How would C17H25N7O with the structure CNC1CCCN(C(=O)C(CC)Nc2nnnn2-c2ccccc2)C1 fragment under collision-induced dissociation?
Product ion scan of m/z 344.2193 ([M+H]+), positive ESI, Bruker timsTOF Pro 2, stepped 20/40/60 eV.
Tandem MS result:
84.0810; I=49 (C5H10N+) / 93.0577; I=21 (C6H7N+) / 115.1236; I=20 (C6H15N2+) / 132.0649; I=15 / 133.0644; I=23 (C9H9O+) / 141.1028; I=18 (C7H13N2O+) / 174.1033; I=100 / 344.2199; I=62 (C17H26N7O+)
